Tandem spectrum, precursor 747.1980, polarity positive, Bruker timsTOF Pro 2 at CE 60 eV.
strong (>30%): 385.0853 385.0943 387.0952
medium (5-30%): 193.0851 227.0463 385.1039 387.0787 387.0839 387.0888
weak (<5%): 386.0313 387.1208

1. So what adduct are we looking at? [2M+Na]+
2. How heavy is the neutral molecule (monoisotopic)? 362.1033
3. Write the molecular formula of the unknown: C18H19ClN2O4
